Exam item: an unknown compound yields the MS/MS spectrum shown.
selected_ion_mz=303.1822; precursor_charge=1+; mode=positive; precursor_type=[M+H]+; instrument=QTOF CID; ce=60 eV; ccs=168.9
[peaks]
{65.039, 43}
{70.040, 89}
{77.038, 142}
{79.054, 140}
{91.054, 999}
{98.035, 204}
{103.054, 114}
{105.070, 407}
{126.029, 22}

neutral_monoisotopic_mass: 302.1743
Give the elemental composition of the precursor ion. C16H23N4O2+
Fragment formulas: 105.070 C8H9+; 98.035 C3H4N3O+; 91.054 C7H7+; 79.054 C6H7+; 77.038 C6H5+
Suggest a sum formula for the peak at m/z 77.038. C6H5+
Neutral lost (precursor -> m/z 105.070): C8H14N4O2
Fingerprint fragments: 91.054 = benzyl/tropylium; 77.038 = phenyl
Chemical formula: C16H22N4O2
What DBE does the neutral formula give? 8
Functional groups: amide, benzene ring
Best-matching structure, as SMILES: CC(C)(C)C(Cc1ccccc1)NC(=O)Cn1cn[nH]c1=O
